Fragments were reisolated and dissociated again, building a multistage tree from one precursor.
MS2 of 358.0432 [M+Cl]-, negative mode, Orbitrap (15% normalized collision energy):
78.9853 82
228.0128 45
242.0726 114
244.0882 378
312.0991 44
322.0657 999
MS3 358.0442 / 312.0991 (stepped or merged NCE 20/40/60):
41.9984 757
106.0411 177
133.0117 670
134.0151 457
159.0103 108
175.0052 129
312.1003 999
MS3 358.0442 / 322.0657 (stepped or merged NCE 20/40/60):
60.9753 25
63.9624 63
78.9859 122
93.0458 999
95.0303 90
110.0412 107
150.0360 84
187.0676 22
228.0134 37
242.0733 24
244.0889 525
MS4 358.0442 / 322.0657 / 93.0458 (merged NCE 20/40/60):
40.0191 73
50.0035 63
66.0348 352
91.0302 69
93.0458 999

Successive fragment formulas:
C14H14ClFN3O3S-, minus ClH gives C14H13FN3O3S-, minus C9H8FNO3S gives C5H5N2-
Formula: C14H14FN3O3S
Name: 2-[3-fluoro(methylsulfonyl)anilino]-N-(3-pyridinyl)acetamide
Smiles: C(=O)(CN(c1cccc(F)c1)S(C)(=O)=O)Nc1cccnc1
